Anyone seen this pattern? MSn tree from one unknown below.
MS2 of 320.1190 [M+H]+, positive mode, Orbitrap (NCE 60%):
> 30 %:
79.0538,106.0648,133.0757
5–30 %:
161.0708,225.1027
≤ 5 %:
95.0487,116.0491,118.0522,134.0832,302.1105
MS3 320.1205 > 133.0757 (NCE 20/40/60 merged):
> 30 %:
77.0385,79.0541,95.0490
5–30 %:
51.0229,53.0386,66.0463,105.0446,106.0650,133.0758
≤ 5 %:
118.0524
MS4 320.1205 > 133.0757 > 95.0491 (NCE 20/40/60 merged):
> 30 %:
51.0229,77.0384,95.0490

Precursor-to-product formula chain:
C16H16F2N3O2+ -(C8H7F2NO2)-> C8H9N2+
{"formula": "C16H15F2N3O2", "smiles": "O=C(Nc1cccc(OC(F)F)c1)c1ncnc2c1CCCC2"}
